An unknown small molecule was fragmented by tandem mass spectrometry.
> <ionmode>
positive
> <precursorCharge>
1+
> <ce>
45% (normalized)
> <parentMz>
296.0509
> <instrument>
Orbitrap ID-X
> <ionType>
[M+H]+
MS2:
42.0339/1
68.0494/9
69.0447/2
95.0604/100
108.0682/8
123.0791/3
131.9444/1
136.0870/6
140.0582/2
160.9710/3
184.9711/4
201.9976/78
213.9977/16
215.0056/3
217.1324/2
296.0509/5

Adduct [M+H]+ -> M = 296.0509 - 1.0073 = 295.0436 Da
Allowing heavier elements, C11H14BrN5 fits at +1.2 ppm (RDBE 7).
Formulas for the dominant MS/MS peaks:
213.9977 C7H9BrN3+, loss of C4H6N2
201.9976 C6H9BrN3+, loss of C5H6N2
184.9711 C6H6BrN2+, loss of C5H9N3
136.0870 C7H10N3+, loss of C4H5BrN2
123.0791 C6H9N3+, loss of C5H6BrN2
108.0682 C6H8N2+, loss of C5H7BrN3
95.0604 C5H7N2+, loss of C6H8BrN3
Structure: Cc1nc(C)c(Br)c(NCCc2ccn[nH]2)n1 (C11H14BrN5).
